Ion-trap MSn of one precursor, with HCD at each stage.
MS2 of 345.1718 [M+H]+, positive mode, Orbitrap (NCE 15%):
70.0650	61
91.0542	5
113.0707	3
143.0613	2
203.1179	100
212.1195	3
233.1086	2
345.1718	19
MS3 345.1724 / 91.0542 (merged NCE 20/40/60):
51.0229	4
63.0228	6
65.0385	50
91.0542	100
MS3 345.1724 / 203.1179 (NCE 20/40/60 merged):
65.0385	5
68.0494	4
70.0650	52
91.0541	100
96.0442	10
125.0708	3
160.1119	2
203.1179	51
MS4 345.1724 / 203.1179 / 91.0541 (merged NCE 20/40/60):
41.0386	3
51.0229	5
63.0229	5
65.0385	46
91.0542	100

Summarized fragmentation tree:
C18H22FN4O2+, minus C11H15FN4O2 gives C7H7+
C18H22FN4O2+, minus C6H7FN2O gives C12H15N2O+, minus C5H8N2O gives C7H7+
FORMULA	C18H21FN4O2
SMILES	C(=O)(NCc1ccccc1)N1CCC(Oc2ncnc(CC)c2F)C1
